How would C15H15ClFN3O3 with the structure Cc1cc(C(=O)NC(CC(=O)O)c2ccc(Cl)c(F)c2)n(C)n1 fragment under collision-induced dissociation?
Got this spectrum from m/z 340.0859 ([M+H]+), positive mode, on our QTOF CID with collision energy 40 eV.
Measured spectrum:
dominant (> 30 %):
97.0765 123.0559 140.0823 159.0013 183.9966 280.0652
intermediate (5–30 %):
81.0453 96.0686 131.0061 158.0176 166.0620 183.0015 340.0865
minor (≤ 5 %):
95.0296 108.0560 128.9902 156.0022 237.0575 238.0661
CCS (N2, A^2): 182.7
